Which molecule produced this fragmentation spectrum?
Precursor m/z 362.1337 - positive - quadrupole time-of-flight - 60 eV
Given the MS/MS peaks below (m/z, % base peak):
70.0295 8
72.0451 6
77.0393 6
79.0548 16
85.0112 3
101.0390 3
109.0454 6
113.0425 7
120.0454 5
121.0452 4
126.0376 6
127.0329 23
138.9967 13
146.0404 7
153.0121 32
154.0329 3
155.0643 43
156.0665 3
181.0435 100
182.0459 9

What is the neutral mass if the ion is [M+H]+? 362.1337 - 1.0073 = 361.1264 Da.
87 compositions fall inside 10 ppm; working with C18H20FN3O2S (+1.1 ppm; RDBE 10).
Going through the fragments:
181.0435 C8H9N2OS+, loss of C10H12FNO
155.0643 C7H11N2S+, loss of C11H10FNO2
153.0121 C6H5N2OS+, loss of C12H16FNO
127.0329 C5H7N2S+, loss of C13H14FNO2
70.0295 C3H4NO+, loss of C15H17FN2OS
Q: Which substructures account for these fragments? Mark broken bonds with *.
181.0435 *C(=O)Nc1nc2c(s1)CCCC2
155.0643 *Nc1nc2c(s1)CCCC2
The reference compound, O=C(Nc1nc2c(s1)CCCC2)N1CCOCC1c1ccc(F)cc1, has the formula C18H20FN3O2S.
